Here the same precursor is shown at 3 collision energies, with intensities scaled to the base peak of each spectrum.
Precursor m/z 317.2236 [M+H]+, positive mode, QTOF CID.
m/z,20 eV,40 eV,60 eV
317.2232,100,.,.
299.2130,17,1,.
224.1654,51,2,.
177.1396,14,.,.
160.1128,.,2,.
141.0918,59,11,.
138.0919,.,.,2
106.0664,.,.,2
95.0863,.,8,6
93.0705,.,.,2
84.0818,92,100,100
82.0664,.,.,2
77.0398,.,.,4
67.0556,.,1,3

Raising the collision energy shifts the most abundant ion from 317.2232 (C19H29N2O2+) to 84.0818 (C5H10N+).
- Identify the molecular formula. C19H28N2O2
- Enter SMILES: CCC1CC(C(=O)N2CCCC(Nc3ccccc3)C2)CCO1
